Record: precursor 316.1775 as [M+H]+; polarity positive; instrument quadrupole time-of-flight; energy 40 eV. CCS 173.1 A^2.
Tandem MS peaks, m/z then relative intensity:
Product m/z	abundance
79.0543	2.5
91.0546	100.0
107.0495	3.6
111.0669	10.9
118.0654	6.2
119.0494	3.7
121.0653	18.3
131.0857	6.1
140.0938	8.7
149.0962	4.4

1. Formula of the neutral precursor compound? C16H21N5O2
2. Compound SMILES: CC(C)(C(=O)O)C(NCc1nnnn1C1CC1)c1ccccc1
3. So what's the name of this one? 3-{[(1-cyclopropyl-1H-1,2,3,4-tetrazol-5-yl)methyl]amino}-2,2-dimethyl-3-phenylpropanoic acid
